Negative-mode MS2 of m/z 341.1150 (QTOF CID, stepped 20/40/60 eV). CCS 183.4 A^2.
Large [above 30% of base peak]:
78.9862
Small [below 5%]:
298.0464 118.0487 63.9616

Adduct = [M-H]-
Candidate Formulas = C13H21F3N2O3S (-0.6 ppm), C24H16F2 (+0.8 ppm), C18H18N2O5 (+2.1 ppm), C7H19F4N6O3P (+8.9 ppm); 76 CHNOPSFCl formulas within 10 ppm
Formula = C13H21F3N2O3S
Groups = sulfone, urea, piperidine, trifluoromethyl
Smiles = CS(=O)(=O)CC1CCCCN1C(=O)NC1CC(C(F)(F)F)C1
Name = 2-(methanesulfonylmethyl)-N-[3-(trifluoromethyl)cyclobutyl]piperidine-1-carboxamide
